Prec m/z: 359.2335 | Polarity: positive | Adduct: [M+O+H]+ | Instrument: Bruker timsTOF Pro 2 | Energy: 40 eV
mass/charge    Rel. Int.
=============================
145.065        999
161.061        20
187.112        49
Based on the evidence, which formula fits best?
C21H30N2O2
For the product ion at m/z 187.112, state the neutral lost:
C8H16N2O2
Groups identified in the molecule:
amide; tertiary amine; benzene ring; piperidine; furan
Connectivity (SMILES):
CCCCc1oc2ccccc2c1CN1CCC(N(C)C(C)=O)CC1
